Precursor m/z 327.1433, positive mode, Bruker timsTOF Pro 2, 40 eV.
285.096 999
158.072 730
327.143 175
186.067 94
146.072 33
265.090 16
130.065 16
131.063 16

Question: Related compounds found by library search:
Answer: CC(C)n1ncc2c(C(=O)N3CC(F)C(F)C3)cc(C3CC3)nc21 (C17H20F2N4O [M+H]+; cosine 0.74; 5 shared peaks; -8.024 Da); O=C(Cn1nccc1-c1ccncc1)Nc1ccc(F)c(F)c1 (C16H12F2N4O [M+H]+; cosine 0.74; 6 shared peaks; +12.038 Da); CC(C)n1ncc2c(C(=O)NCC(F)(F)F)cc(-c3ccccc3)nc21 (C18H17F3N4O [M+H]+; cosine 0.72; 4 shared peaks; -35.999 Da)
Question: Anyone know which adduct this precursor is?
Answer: [M+H]+
Question: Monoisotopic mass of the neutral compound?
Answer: 326.1354
Question: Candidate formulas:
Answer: C15H17F3N4O (+1.8 ppm), C13H23FO8 (-5.1 ppm), C17H18N4O3 (-5.7 ppm), C14H21F3O5 (+5.9 ppm), C14H25Cl2FN2O (+9.9 ppm); 47 CHNOPSFCl formulas within 10 ppm
Question: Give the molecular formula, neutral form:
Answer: C15H17F3N4O
Question: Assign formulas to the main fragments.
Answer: 285.096 C12H12F3N4O+, 186.067 C10H8N3O+, 158.072 C9H8N3+
Question: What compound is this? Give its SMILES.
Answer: c1cc(-c2ccnn2CC(=O)N(CC(F)(F)F)C(C)C)ccn1
